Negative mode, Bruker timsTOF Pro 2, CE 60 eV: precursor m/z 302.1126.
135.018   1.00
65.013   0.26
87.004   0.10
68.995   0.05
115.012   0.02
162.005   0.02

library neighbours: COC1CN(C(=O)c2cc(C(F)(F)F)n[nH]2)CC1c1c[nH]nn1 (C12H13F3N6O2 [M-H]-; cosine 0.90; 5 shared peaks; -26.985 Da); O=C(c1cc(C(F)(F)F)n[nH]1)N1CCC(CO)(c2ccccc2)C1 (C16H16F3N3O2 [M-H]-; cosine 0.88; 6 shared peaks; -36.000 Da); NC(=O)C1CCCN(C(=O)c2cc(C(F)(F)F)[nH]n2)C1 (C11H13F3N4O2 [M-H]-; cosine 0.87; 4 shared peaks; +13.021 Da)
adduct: [M-H]-
candidate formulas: C8H22FN5O2S2 (-0.1 ppm), C13H16F3N3O2 (+1.4 ppm), C16H18FN3S (-2.2 ppm), C8H17ClF3N7 (+4.2 ppm), C11H15F6N3 (+9.4 ppm); 32 CHNOPSFCl formulas within 10 ppm
formula: C13H16F3N3O2
fragments: 135.018 C4H2F3N2-; 68.995 CF3-; 65.013 C3HN2-
rdbe: 6
smiles: O=C(NCC1(C2(O)CCC2)CC1)c1cc(C(F)(F)F)n[nH]1
